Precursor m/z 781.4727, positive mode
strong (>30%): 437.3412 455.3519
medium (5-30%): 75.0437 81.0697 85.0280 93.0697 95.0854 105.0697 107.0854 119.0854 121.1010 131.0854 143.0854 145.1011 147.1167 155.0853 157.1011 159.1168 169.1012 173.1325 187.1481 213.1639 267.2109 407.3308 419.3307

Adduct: [M+H]+
Formula: C42H68O13
Fragments: 455.3519 C30H47O3+, 437.3412 C30H45O2+, 419.3307 C30H43O+
Np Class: Terpenoids > Triterpenoids
Name: saikosaponin B
Smiles: C1(O)C(OC2CCC3(C)C(CCC4(C)C3C=CC3=C5CC(C)(C)CCC5(CO)C(O)CC34C)C2(C)CO)OC(C)C(O)C1OC1OC(CO)C(O)C(O)C1O
Main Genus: Bupleurum
Instrument: Orbitrap ID-X, MSn scans merged into one pseudo-MS2
Collision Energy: NCE 15/20/40/60 merged
